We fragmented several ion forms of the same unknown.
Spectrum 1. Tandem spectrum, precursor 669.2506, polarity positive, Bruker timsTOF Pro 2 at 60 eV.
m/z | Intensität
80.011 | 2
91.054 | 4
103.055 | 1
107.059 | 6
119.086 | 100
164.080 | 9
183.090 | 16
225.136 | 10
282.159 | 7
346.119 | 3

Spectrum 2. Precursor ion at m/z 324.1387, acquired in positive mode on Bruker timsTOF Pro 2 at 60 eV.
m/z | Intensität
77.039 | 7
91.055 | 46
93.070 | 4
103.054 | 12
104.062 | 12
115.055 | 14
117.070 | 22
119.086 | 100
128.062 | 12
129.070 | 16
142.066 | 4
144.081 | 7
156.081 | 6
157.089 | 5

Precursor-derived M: 323.1307 from 669.2506 as [2M+Na]+; 323.1314 from 324.1387 as [M+H]+.
FORMULA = C15H21N3O3S
FRAGMENTS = from the [2M+Na]+ precursor, 164.080 C6H11N3NaO+; 119.086 C9H11+; 91.054 C7H7+
SMILES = CCCn1c(CO)nnc1S(=O)(=O)Cc1c(C)cccc1C
